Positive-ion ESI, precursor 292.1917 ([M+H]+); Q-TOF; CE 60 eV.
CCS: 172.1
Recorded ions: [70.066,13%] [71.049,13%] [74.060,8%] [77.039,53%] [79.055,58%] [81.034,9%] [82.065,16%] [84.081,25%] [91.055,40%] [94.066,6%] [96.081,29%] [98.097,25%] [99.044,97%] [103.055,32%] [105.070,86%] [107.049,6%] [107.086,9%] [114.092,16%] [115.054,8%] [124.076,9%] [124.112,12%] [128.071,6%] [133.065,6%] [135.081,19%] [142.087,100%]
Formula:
C17H25NO3
Predicted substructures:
carboxylic acid; tertiary amine; benzene ring; piperidine
What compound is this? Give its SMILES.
Cc1cc(C)cc(OCCCN2CCCC(C(=O)O)C2)c1
